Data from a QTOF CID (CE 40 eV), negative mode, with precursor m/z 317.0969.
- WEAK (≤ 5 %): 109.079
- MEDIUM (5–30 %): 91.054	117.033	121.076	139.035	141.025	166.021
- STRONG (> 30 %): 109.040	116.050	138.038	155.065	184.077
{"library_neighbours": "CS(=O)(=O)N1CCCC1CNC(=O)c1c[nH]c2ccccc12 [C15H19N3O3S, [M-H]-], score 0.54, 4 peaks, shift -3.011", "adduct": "[M-H]-", "candidate_formulas": "C16H18N2O3S (+1.1 ppm), C13H22ClF3OS (+3.1 ppm), C11H13F3N6O2 (-3.2 ppm), C10H20F2N2O5S (-6.0 ppm), C10H23ClN2O5S (+8.0 ppm); 63 CHNOPSFCl formulas within 10 ppm", "formula": "C16H18N2O3S", "fragments": "166.021 C7H6N2OS-; 155.065 C7H11N2S-; 139.035 C6H7N2S-; 138.038 C7H8NS-; 117.033 C8H5O-; 116.050 C8H6N-; 91.054 C7H7-", "smiles": "c1cc(CC(=O)NC(C)c2csc(CC)n2)ccc1C(=O)O"}
